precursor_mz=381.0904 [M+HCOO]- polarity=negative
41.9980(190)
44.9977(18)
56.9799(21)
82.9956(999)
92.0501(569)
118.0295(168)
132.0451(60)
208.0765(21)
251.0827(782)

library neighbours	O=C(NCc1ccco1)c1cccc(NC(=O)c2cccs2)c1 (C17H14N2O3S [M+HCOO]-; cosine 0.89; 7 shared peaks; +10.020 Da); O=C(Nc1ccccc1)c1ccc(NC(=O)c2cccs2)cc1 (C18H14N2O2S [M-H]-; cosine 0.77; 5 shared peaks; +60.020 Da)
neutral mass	336.0932
formula	C19H16N2O2S
precursor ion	C20H17N2O4S-
smiles	Cc1cccc(NC(=O)c2cccc(NC(=O)c3cccs3)c2)c1
instrument	Orbitrap ID-X
collision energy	NCE 60
